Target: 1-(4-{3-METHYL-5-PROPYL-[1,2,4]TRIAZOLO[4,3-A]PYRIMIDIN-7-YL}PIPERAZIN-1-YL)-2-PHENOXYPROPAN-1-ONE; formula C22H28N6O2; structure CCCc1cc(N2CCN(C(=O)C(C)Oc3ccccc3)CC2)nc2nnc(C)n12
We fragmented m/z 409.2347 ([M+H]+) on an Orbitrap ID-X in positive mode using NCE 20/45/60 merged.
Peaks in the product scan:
# below 5%
216.125, 261.182, 315.193
# 5-30%
188.093, 192.124, 217.132, 218.140, 287.162
# above 30% of base peak
204.125, 259.167, 409.234
